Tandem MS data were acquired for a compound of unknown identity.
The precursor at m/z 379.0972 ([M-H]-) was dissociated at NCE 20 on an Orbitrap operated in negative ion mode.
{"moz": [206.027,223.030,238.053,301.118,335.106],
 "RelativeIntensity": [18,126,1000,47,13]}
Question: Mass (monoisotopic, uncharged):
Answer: 380.1042
Question: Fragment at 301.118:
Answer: C16H17N2O4-
Question: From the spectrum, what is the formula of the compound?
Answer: C17H20N2O6S
Question: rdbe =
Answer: 9
Question: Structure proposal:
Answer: COc1cccc(OC)c1C(=O)NC1C(=O)N2C1SC(C)(C)C2C(=O)O
Question: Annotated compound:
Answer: methicillin
Question: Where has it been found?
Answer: Tanacetum argenteum
